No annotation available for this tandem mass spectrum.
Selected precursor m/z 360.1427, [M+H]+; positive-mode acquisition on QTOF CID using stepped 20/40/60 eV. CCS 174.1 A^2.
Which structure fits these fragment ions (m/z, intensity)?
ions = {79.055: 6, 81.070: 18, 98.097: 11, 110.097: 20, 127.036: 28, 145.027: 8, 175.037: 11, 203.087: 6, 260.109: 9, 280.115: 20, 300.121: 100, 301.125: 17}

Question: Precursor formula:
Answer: C17H21F3NO4+
Question: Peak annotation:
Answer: 300.121 C15H17F3NO2+; 260.109 C15H15FNO2+; 175.037 C8H6F3O+; 145.027 C7H4F3+; 110.097 C7H12N+; 98.097 C6H12N+; 81.070 C6H9+; 79.055 C6H7+
Question: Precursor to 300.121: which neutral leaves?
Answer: C2H4O2
Question: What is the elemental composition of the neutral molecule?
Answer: C17H20F3NO4
Question: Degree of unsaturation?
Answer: 7
Question: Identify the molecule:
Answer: methyl 1-{2-[2-(trifluoromethyl)phenoxy]acetamido}cyclohexane-1-carboxylate
Question: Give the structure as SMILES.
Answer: c1(OCC(=O)NC2(C(=O)OC)CCCCC2)ccccc1C(F)(F)F
